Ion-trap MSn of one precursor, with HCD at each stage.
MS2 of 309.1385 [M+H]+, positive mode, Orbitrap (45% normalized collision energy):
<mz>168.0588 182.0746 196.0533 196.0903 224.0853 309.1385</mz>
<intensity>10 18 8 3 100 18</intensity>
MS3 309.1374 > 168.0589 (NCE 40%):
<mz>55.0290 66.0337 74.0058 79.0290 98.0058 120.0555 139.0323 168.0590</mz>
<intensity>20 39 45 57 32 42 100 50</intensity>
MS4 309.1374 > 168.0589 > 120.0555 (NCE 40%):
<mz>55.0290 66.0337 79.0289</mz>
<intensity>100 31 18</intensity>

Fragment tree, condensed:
C14H21N4O2S+ -(C7H11NO2)-> C7H10N3S+ -(CH4S)-> C6H6N3+
Molecular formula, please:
C14H20N4O2S
SMILES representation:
CSc1nc(C)cc(N2CCOC(C(=O)NC3CC3)C2)n1
